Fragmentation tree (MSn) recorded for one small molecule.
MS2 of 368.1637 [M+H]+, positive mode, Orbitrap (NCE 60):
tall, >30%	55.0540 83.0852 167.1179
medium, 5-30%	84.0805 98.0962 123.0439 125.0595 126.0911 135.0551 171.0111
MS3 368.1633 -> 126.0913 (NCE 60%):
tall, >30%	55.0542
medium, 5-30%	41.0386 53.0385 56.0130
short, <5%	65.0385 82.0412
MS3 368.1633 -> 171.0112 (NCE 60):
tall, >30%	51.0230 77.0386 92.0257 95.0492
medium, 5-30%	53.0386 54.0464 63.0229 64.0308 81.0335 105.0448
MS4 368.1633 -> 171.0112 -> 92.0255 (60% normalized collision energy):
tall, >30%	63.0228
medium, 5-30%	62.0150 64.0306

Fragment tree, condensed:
C17H26N3O4S+ -(C10H14N2O3S)-> C7H12NO+
C17H26N3O4S+ -(C10H19N3O)-> C7H7O3S+ -(CH3O2S)-> C6H4O+
Formula: C17H25N3O4S
Smiles: COc1ccc(S(=O)(=O)N2CC(NC(=O)N3CCC(C)CC3)C2)cc1
